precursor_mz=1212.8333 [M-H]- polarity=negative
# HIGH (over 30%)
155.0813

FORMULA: C63H111N11O12
CLASS: Peptoid-peptide hybrids
SMILES: C=CC=CCC(C)C(O)C1C(=O)NC(CC)C(=O)N(C)CC(=O)N(C)C(CC(C)C)C(=O)NC(C(C)C)C(=O)N(C)C(CC(C)C)C(=O)NC(C)C(=O)NC(C)C(=O)N(C)C(CC(C)C)C(=O)N(C)C(CC(C)C)C(=O)N(C)C(C(C)C)C(=O)N1C
NAME: Voclosporin
INSTRUMENT: Orbitrap ID-X
COLLISION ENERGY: NCE 15/20/60 merged
